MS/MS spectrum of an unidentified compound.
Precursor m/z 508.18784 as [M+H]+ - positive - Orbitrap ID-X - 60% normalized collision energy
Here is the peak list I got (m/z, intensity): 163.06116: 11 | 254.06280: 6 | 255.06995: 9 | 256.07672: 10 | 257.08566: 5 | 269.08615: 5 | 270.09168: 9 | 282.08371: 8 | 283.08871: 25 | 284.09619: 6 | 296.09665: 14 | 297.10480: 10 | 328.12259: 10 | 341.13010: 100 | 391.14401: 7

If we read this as [M+H]+, the neutral should be 508.18784 - 1.0073 = 507.1806 Da.
166 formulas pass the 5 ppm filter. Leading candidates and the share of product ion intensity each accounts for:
C23H31ClN5O4P +0.7 ppm, 93%
C23H30F5N3S2 +0.9 ppm, 93%
C23H25N9O3S +0.9 ppm, 100%
Fragment-based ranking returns C23H25N9O3S; error = +0.9 ppm, RDBE = 16.
Top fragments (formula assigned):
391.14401 C19H19N8S+, loss of C4H7NO3
328.12259 C16H18N5OS+, loss of C7H8N4O2
296.09665 C15H14N5S+, loss of C8H12N4O3
255.06995 C13H11N4S+, loss of C10H15N5O3
163.06116 C7H7N4O+, loss of C16H19N5O2S
Substructure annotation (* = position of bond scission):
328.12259 *c1cc2nc(-c3ccc(NC)nc3)nc(N3CCOCC3)c2s1
255.06995 *Cc1cc2nc(-c3ccc(NC)nc3)nc(*)c2s1
163.06116 *CN(C)c1ncc(C(=O)N*)cn1
Hence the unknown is CNc1ccc(-c2nc(N3CCOCC3)c3sc(CN(C)c4ncc(C(=O)NO)cn4)cc3n2)cn1, corresponding to C23H25N9O3S.
